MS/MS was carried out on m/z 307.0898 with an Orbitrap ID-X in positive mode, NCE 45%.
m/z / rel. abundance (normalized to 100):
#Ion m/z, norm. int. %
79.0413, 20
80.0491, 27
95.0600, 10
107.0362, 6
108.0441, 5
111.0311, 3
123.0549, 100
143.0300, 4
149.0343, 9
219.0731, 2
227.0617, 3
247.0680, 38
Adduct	[M+H]+
Formula	C15H12F2N2O3
Smiles	O=C(O)CC(NC(=O)c1ccncc1)c1ccc(F)cc1F
